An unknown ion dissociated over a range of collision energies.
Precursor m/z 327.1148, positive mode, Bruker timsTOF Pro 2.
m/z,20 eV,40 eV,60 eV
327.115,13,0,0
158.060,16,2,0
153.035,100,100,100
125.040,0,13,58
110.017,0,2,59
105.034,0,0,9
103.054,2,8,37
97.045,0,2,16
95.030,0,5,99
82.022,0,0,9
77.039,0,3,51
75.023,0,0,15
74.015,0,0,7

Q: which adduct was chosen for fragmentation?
[M+H]+
Peak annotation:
158.060 C10H8NO+; 153.035 C8H6FO2+; 125.040 C7H6FO+; 110.017 C6H3FO+; 97.045 C6H6F+; 95.030 C6H4F+; 77.039 C6H5+; 75.023 C6H3+
Which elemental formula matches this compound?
C18H15FN2O3
Tentative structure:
COc1ccc(C(=O)NCc2ncc(-c3ccccc3)o2)cc1F
